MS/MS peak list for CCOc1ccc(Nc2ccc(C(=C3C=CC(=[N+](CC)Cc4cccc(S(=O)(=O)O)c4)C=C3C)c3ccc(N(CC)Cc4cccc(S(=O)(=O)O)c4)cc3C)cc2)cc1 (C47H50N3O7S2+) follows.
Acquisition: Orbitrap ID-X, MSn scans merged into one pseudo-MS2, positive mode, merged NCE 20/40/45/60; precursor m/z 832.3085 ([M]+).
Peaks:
strong (>30%): 460.2407 646.2712
medium (5-30%): 632.2578 [C38H38N3O4S+]
